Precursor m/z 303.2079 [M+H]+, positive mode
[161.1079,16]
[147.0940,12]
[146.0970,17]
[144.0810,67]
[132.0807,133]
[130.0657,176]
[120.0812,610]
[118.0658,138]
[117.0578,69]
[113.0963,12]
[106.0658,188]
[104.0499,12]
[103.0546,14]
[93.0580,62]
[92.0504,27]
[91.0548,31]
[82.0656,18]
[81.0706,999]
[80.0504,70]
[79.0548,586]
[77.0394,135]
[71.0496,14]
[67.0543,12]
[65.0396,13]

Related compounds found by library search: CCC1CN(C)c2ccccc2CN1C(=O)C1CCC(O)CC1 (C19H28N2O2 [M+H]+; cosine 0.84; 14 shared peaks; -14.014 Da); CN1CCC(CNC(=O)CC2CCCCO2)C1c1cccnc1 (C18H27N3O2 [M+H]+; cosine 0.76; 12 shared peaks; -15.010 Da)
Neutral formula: C18H26N2O2
Annotated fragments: 120.0812 C8H10N+; 81.0706 C6H9+; 79.0548 C6H7+
2D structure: COCC1(C(=O)N2CCC(c3ccncc3)CC2)CCCC1
Instrument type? Bruker timsTOF Pro 2
Collision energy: 60 eV
